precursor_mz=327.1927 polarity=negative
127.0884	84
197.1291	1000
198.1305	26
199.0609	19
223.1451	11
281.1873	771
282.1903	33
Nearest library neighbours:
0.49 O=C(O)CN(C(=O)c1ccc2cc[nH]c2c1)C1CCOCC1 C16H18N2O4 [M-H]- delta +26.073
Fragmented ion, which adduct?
[M+HCOO]-
Possible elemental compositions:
C15H26N2O3 (+0.5 ppm), C12H27FN2O4 (-3.5 ppm), C15H29ClF2 (+6.8 ppm); 11 CHNOPSFCl formulas within 10 ppm
Determine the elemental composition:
C15H26N2O3
What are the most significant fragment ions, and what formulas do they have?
281.1873 C15H25N2O3-, 197.1291 C10H17N2O2-, 127.0884 C6H11N2O-
Write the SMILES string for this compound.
CCCC(=O)N1CCCCC1C(=O)NC1CC(C)(O)C1
What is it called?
1-butanoyl-N-[(1r,3s)-3-hydroxy-3-methylcyclobutyl]piperidine-2-carboxamide
Instrument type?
Bruker timsTOF Pro 2
Energy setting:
20 eV
CCS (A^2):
179.3
